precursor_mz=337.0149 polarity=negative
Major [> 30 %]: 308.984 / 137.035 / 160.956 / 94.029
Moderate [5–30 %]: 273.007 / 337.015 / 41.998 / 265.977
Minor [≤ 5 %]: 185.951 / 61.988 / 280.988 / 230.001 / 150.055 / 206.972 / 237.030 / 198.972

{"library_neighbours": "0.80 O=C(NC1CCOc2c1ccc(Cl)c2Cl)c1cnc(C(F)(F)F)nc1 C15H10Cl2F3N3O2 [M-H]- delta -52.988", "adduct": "[M-H]-", "candidate_formulas": "C10H11FN2O8S (+0.5 ppm), C15H12Cl2N2O3 (-1.0 ppm), C8H11ClF4N4O2S (-1.7 ppm); 65 CHNOPSFCl formulas within 5 ppm", "formula": "C15H12Cl2N2O3", "fragments": "308.984 C13H7Cl2N2O3-, 280.988 C12H7Cl2N2O2-, 273.007 C13H6ClN2O3-, 185.951 C7H2Cl2NO-, 160.956 C6H3Cl2O-, 137.035 C6H5N2O2-, 94.029 C5H4NO-, 41.998 CNO-", "rdbe": "10", "smiles": "O=C(NC1CCOc2c1ccc(Cl)c2Cl)c1cccc(=O)[nH]1", "name": "N-(7,8-dichloro-3,4-dihydro-2H-1-benzopyran-4-yl)-6-oxo-1,6-dihydropyridine-2-carboxamide", "instrument": "Orbitrap ID-X", "collision_energy": "NCE 30"}
